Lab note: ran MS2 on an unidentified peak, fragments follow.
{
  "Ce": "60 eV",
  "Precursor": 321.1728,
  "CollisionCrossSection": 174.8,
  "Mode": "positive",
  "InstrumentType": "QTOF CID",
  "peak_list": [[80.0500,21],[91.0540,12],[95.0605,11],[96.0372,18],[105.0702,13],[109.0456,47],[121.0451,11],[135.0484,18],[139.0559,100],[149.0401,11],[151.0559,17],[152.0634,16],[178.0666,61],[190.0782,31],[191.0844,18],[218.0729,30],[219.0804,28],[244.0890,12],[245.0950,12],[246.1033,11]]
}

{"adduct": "[M+H]+", "formula": "C16H21FN4O2", "smiles": "COCc1nc2n(n1)CC(NCc1cccc(OC)c1F)CC2"}
